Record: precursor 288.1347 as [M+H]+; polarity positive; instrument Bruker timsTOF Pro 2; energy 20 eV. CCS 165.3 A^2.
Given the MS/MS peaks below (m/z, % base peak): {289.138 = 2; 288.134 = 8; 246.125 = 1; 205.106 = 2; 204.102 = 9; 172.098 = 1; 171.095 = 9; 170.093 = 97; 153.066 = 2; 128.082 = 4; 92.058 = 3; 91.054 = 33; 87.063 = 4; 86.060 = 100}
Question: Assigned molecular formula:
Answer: C15H17N3O3
Question: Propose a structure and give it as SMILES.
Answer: Cc1nc(C2COCCN2C(=O)Cc2ccccc2)no1
Question: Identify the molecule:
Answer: 1-[3-(5-methyl-1,2,4-oxadiazol-3-yl)morpholin-4-yl]-2-phenylethan-1-one
